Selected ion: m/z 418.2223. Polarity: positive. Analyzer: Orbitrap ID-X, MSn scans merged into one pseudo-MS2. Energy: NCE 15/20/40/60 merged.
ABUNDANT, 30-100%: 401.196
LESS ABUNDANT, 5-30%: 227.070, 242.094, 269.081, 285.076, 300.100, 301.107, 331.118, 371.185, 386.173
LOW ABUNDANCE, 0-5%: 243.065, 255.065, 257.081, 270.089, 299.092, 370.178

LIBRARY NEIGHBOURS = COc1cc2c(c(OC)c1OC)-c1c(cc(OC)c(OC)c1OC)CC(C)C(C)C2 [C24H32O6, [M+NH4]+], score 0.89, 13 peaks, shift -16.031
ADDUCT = [M+NH4]+
CANDIDATE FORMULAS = C23H28O6 (-0.3 ppm), C18H29ClN4O4 (+1.9 ppm), C18H37ClO3S2 (+3.0 ppm), C16H25F5N4O2 (-3.2 ppm), C16H26ClFN8O (-4.3 ppm); 49 CHNOPSFCl formulas within 5 ppm
FORMULA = C23H28O6
NEUTRAL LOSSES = H3N (ammonia from the adduct) to 401.196
NP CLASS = Shikimates and Phenylpropanoids > Lignans > Dibenzocyclooctadienes lignans
SMILES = COc1cc2c(c(OC)c1OC)-c1c(cc3c(c1OC)OCO3)CC(C)C(C)C2
NAME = Schisandrin B
MAIN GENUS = Schisandra
